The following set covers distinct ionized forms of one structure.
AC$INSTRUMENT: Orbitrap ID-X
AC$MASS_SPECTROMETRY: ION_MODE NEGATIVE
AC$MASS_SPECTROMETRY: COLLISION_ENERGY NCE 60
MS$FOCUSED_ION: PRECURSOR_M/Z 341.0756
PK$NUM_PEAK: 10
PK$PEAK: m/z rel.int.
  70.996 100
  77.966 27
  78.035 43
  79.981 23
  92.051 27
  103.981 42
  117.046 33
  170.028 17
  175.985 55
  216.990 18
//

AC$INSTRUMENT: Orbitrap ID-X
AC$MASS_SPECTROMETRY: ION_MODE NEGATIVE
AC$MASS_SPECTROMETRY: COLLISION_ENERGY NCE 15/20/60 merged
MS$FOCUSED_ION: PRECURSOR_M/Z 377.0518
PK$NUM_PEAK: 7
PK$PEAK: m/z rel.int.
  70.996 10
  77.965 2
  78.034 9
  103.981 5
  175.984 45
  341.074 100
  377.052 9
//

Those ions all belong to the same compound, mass 342.0829 from 341.0756 as [M-H]-, 342.0824 from 377.0518 as [M+Cl]-.
- Proposed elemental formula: C13H18N4O3S2
- What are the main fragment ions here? from the [M+Cl]- precursor, 341.074 C13H17N4O3S2-, 175.984 C5H6NO2S2-, 78.034 C5H4N-
- SMILES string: Cc1cc(S(N)(=O)=O)sc1C(=O)NCCCn1ccnc1C
